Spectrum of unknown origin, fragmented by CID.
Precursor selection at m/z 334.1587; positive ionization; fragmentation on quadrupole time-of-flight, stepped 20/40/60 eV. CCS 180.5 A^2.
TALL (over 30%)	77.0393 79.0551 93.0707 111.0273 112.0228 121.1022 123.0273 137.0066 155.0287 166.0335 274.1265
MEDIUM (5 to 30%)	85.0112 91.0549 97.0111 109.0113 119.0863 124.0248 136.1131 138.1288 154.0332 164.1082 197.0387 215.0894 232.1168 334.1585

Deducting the [M+H]+ adduct from the precursor gives 334.1587 - 1.0073 = 333.1514 Da.
46 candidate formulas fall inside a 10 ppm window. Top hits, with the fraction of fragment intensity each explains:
C17H23N3O2S +1.0 ppm, 99%
C14H24FN3O3S -2.5 ppm, 98%
C10H20FN9OS +5.6 ppm, 100%
Candidate C17H23N3O2S preferred (+1.0 ppm, RDBE 8); candidates such as C10H20FN9OS achieve the same coverage only with more heteroatom kinds.
Explaining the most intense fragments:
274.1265 C16H20NOS+, loss of CH4N2O
166.0335 C8H8NOS+, loss of C9H16N2O
155.0287 C6H7N2OS+, loss of C11H17NO
137.0066 C7H5OS+, loss of C10H19N3O
121.1022 C9H13+, loss of C8H11N3O2S
112.0228 C5H6NS+, loss of C12H18N2O2
111.0273 C6H7S+, loss of C11H17N3O2
93.0707 C7H9+, loss of C10H15N3O2S
79.0551 C6H7+, loss of C11H17N3O2S
Cleaved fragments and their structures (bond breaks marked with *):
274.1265 *C(CC(=O)N1CC2(CCC2)C1C1CC1)c1cccs1
155.0287 *C(NC(N)=O)c1cccs1
137.0066 *C(=O)CC(*)c1cccs1
121.1022 *CC1(C(*)C2CC2)CCC1
Hit: (3-{1-cyclopropyl-2-azaspiro[3.3]heptan-2-yl}-3-oxo-1-(thiophen-2-yl)propyl)urea, C17H23N3O2S, NC(=O)NC(CC(=O)N1CC2(CCC2)C1C1CC1)c1cccs1
Exact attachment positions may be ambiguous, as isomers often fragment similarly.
